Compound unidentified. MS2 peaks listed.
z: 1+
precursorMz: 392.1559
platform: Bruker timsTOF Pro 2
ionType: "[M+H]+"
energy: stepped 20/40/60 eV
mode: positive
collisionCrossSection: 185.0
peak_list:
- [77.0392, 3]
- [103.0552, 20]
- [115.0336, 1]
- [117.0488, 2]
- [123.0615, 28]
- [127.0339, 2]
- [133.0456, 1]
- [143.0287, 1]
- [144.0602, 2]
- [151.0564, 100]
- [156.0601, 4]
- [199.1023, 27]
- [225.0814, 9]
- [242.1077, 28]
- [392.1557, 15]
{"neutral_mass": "391.1478", "formula": "C18H22FN5O2S", "groups": "aniline nitrogen, urea, benzene ring, piperazine, aryl fluoride", "smiles": "CCc1nsc(N2CCN(C(=O)NC3CCOc4ccc(F)cc43)CC2)n1"}
